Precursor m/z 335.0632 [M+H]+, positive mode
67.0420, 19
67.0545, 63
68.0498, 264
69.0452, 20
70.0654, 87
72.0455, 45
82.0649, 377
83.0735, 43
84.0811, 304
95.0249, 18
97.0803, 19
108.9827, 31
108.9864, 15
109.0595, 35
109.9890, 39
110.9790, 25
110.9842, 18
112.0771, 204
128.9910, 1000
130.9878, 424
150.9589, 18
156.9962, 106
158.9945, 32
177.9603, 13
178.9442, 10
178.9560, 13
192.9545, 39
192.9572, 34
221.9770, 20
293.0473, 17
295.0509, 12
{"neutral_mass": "334.0554", "candidate_formulas": "C13H14Cl2F2N4 (-1.3 ppm), C13H16ClFN2O3S (+1.5 ppm), C10H15Cl2F3N4O (-4.7 ppm), C13H13ClF2N2O4 (+8.2 ppm), C12H13F2N2O5P (+8.7 ppm); 108 CHNOPSFCl formulas within 10 ppm", "formula": "C13H16ClFN2O3S", "fragments": "84.0811 C5H10N+, 82.0649 C5H8N+, 70.0654 C4H8N+, 68.0498 C4H6N+, 67.0545 C5H7+", "diagnostic_ions": "70.0654 = pyrrolinium (proline/pyrrolidine immonium)", "smiles": "CC(=O)N1CCC(CNS(=O)(=O)c2cc(F)cc(Cl)c2)C1", "name": "N-[(1-acetylpyrrolidin-3-yl)methyl]-3-chloro-5-fluorobenzene-1-sulfonamide", "instrument": "Bruker timsTOF Pro 2", "collision_energy": "60 eV", "ccs": "172.2"}
